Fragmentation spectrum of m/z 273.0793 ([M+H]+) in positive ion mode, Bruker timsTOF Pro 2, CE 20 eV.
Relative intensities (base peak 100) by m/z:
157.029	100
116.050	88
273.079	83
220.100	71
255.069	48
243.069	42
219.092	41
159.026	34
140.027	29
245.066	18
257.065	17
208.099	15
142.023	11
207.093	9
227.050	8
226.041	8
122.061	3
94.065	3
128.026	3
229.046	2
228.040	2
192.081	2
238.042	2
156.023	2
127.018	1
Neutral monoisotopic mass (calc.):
272.0716
Looking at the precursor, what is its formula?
C15H14ClN2O+
Key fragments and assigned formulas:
220.100 C15H12N2+; 157.029 C7H8ClNO+; 116.050 C8H6N+
Propose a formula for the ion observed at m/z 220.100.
C15H12N2+
Neutral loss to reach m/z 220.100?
ClH2O
Molecular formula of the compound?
C15H13ClN2O
In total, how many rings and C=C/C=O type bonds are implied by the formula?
10
Can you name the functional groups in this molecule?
alcohol; aniline nitrogen; nitrile; benzene ring; aryl chloride
Structure, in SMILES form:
N#Cc1ccccc1CNc1cc(CO)ccc1Cl
Common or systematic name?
2-({[2-chloro-5-(hydroxymethyl)phenyl]amino}methyl)benzonitrile
